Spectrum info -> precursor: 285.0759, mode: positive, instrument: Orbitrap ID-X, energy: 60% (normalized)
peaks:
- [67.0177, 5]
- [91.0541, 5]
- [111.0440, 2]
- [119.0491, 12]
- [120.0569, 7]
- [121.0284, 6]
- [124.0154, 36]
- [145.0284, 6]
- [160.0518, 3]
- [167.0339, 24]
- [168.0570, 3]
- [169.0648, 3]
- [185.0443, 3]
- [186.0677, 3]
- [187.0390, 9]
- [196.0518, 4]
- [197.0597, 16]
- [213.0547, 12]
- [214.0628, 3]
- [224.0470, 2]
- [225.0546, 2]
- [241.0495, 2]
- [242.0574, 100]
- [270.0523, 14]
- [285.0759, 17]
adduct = [M+H]+
neutral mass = 284.0685
candidate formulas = C8H14ClFN4O4 (-0.5 ppm), C16H12O5 (+0.5 ppm), C14H14F2O2S (+1.3 ppm), C17H16S2 (-2.5 ppm), C17H8N4O (-4.2 ppm); 20 CHNOPSFCl formulas within 5 ppm
formula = C16H12O5
class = Flavonoids / O-methylated flavonoids
np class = Shikimates and Phenylpropanoids > Flavonoids
name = Genkwanin
smiles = COc1cc(O)c2c(=O)cc(-c3ccc(O)cc3)oc2c1
